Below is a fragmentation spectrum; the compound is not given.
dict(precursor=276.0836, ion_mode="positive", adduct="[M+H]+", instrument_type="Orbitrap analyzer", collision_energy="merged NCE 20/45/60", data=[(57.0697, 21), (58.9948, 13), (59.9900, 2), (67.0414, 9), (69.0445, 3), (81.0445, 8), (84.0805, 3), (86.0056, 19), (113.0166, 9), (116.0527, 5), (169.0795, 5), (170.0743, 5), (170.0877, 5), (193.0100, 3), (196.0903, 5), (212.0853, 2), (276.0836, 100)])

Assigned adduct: [M+H]+. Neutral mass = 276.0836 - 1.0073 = 275.0763 Da.
Of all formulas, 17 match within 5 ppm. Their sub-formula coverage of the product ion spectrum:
C10H17N3O2S2 +0.4 ppm, 95%
C8H11F2N7S -0.5 ppm, 89%
C8H19FNO4PS +2.5 ppm, 74%
C7H15F2N3O4S +4.3 ppm, 64%
The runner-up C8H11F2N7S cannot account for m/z 196.0903, which C10H17N3O2S2 explains as C9H14N3S+.
Formula C10H17N3O2S2 matches the most product ion signal (+0.4 ppm, 4 rings plus double bonds).
What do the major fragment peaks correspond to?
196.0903 C9H14N3S+, loss of CH4O2S
170.0743 C7H12N3S+, loss of C3H6O2S
169.0795 C8H13N2S+, loss of C2H5NO2S
86.0056 C3H4NS+, loss of C7H14N2O2S
58.9948 C2H3S+, loss of C8H15N3O2S
57.0697 C4H9+, loss of C6H9N3O2S2; butyl cation
Putative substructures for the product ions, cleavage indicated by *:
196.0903 *C1CN(c2nc(C(C)(C)C)ns2)C1
57.0697 *C(C)(C)C
Everything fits 3-tert-butyl-5-(3-methanesulfonylazetidin-1-yl)-1,2,4-thiadiazole, C10H17N3O2S2, SMILES CC(C)(C)c1nsc(N2CC(S(C)(=O)=O)C2)n1.
